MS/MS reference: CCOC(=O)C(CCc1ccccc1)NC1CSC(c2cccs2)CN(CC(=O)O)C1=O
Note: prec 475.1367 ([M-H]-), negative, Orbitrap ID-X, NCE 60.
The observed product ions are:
41.9982|29 56.9801|40 82.0294|21 82.9957|75 91.0550|39 109.0115|86 112.0401|54 124.0224|130 137.0349|24 138.0385|37 139.0513|33 139.9757|64 140.9835|1000 152.0588|528 198.0922|22 243.1133|39
